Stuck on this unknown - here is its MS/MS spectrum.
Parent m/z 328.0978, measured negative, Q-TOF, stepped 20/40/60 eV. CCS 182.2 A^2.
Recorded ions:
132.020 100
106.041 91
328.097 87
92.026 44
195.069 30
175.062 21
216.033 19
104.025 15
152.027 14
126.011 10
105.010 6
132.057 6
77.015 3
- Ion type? [M-H]-
- Theoretical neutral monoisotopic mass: 329.1043
- Precursor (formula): C16H15ClN5O-
- Can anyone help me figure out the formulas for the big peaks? 195.069 C10H12ClN2-, 175.062 C8H7N4O-, 132.020 C6H2N3O-, 106.041 C5H4N3-, 92.026 C4H2N3-
- What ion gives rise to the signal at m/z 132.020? C6H2N3O-
- Which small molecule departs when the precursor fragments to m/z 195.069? C6H3N3O
- MolecularFormula: C16H16ClN5O
- double_bond_equivalents: 11
- Present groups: amide, aniline nitrogen, nitrile, benzene ring, piperazine, imidazole, aryl chloride
- SMILES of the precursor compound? n1(CC(=O)N2CCN(c3cccc(Cl)c3)CC2)ccnc1C#N
